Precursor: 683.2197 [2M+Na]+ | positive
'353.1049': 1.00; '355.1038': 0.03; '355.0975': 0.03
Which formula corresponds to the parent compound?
C16H18N4O2S
Instrument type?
Bruker timsTOF Pro 2
Which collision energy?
20 eV
CCS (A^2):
255.3
